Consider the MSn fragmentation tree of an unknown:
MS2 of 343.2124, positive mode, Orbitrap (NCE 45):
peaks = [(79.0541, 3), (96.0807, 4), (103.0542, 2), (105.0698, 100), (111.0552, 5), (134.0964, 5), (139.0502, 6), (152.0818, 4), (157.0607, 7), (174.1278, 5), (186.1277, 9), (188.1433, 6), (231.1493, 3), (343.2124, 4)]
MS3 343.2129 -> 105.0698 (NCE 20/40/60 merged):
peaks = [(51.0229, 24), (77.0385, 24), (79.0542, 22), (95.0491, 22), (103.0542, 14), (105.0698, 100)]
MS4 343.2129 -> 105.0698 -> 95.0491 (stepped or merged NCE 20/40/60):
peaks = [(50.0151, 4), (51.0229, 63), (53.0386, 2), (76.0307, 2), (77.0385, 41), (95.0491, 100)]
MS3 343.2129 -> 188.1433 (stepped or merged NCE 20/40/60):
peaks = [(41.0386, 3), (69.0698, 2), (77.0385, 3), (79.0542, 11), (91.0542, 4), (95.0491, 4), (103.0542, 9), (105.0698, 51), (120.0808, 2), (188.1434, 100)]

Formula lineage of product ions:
C19H27N4O2+ -(C11H18N4O2)-> C8H9+
C19H27N4O2+ -(C6H9N3O2)-> C13H18N+
Precursor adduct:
[M+H]+
So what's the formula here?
C19H26N4O2
Give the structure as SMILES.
CN1N=C(C(=O)NCC2CCN(CCc3ccccc3)C2)CCC1=O
